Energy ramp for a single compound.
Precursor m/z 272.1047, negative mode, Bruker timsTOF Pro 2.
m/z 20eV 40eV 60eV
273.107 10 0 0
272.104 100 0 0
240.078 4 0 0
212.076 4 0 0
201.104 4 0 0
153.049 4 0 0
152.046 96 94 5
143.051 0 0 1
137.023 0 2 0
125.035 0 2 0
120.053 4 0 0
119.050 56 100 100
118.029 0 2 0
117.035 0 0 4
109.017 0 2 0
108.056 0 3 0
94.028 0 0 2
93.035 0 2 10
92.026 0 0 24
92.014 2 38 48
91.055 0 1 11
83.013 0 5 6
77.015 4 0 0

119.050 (C8H7O-) becomes the base peak at high energy, while 272.104 (C14H14N3O3-) holds that role at low energy.
Q: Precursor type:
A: [M-H]-
Q: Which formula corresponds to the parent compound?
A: C14H15N3O3
Q: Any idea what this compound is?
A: methyl 6-{[(1S)-1-(3-hydroxyphenyl)ethyl]amino}pyridazine-3-carboxylate
Q: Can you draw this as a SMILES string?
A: COC(=O)c1ccc(NC(C)c2cccc(O)c2)nn1
